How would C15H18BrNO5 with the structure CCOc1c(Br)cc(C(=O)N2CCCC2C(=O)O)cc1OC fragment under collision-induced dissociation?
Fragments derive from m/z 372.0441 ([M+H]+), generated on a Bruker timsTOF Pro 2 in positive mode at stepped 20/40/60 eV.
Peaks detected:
- Abundant, over 30%: 228.950 [C8H6BrO3+]; 256.981 [C10H10BrO3+]
- Less abundant, 5 to 30%: 94.042; 172.961 [C6H6BrO+]; 185.932; 200.955 [C7H6BrO2+]
- Low abundance, up to 5%: 79.018 [C5H3O+]; 142.950; 372.044 [C15H19BrNO5+]
